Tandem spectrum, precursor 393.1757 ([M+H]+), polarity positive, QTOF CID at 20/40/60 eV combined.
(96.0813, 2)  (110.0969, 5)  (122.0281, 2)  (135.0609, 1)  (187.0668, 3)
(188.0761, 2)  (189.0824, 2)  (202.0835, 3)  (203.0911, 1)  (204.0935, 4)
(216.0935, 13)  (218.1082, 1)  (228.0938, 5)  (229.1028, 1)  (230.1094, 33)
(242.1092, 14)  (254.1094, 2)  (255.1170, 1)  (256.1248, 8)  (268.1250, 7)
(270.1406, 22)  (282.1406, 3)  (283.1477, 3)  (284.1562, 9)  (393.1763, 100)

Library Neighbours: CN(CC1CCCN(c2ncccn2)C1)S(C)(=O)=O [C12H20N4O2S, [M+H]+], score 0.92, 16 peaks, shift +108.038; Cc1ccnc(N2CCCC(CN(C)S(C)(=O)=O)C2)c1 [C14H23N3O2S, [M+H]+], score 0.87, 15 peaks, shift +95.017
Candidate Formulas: C19H25FN4O2S (+0.5 ppm), C11H24ClF3N8O2 (+5.5 ppm), C21H23F3N2O2 (-7.0 ppm); 114 CHNOPSFCl formulas within 10 ppm
Formula: C19H25FN4O2S
Precursor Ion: C19H26FN4O2S+
Groups: sulfonamide, benzene ring, piperidine, pyrimidine, aryl fluoride
Smiles: Cc1cnc(N2CCCC(CN(C)S(C)(=O)=O)C2)nc1-c1ccccc1F
